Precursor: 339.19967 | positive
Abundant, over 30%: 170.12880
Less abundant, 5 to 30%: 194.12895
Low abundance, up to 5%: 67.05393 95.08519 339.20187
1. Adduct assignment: [M+H]+
2. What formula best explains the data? C14H25F3N4O2
3. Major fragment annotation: 194.12895 C10H16N3O+, 170.12880 C8H16N3O+
4. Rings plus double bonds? 3
5. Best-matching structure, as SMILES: CN1CCN(C)C(CNC(=O)N2CCC(O)(C(F)(F)F)CC2)C1
6. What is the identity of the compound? N-[(1,4-dimethylpiperazin-2-yl)methyl]-4-hydroxy-4-(trifluoromethyl)piperidine-1-carboxamide
7. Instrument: Orbitrap ID-X
8. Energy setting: NCE 30%
